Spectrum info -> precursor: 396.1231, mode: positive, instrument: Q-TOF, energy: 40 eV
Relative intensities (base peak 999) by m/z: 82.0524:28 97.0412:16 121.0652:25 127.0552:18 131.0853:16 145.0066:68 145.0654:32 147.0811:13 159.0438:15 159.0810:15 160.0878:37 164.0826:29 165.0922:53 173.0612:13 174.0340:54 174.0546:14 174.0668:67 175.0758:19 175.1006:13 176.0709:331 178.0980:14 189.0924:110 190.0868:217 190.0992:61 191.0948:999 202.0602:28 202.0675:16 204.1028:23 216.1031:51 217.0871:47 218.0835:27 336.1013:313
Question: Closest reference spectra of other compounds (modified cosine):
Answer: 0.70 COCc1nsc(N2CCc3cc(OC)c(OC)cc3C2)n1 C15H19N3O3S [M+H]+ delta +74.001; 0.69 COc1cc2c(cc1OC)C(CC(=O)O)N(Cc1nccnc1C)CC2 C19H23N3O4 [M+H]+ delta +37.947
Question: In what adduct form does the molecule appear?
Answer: [M+H]+
Question: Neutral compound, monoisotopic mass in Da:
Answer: 395.1151
Question: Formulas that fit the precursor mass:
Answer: C17H21N3O6S (+1.8 ppm), C19H26NO2PS2 (+4.0 ppm), C11H26ClN3O8S (+7.4 ppm), C19H23FNO3PS (+9.6 ppm); 148 CHNOPSFCl formulas within 10 ppm
Question: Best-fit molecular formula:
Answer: C17H21N3O6S
Question: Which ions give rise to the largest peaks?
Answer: 336.1013 C15H18N3O4S+, 191.0948 C11H13NO2+, 190.0868 C11H12NO2+, 189.0924 C12H13O2+, 176.0709 C10H10NO2+
Question: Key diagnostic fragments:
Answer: 121.0652 = methoxybenzyl
Question: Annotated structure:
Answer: c1(OC)cc2c(cc1OC)C(CC(=O)O)N(S(=O)(=O)c1ccnn1C)CC2
